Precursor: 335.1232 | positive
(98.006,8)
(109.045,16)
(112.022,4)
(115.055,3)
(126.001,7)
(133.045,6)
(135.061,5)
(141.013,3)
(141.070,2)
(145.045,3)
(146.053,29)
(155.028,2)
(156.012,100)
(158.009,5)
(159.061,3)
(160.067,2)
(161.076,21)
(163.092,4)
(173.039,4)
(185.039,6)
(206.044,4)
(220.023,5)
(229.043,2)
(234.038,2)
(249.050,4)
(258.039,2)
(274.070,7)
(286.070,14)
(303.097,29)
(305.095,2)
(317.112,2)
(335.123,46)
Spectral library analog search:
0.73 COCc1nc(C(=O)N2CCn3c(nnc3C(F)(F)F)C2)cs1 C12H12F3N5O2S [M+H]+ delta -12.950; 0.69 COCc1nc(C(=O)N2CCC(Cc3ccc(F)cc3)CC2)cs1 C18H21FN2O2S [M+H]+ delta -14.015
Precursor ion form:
[M+H]+
Anyone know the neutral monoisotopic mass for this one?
334.1151
Possible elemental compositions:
C17H19FN2O2S (+2.4 ppm), C14H18ClF3N4 (-3.8 ppm), C12H17F3N6S (-8.5 ppm), C17H16F2N2O3 (+9.1 ppm), C8H23ClN6O4S (-9.2 ppm); 77 CHNOPSFCl formulas within 10 ppm
So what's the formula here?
C17H19FN2O2S
Label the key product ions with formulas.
303.097 C16H16FN2OS+, 161.076 C11H10F+, 156.012 C6H6NO2S+, 146.053 C10H7F+, 109.045 C7H6F+
Signature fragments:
109.045 = fluorobenzyl
Which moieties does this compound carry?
amide; methoxy; benzene ring; piperidine; thiazole; aryl fluoride
Structural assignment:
COCc1nc(C(=O)N2CCCCC2c2ccc(F)cc2)cs1
Instrument:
Bruker timsTOF Pro 2
Collision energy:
20/40/60 eV combined
CCS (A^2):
174.5
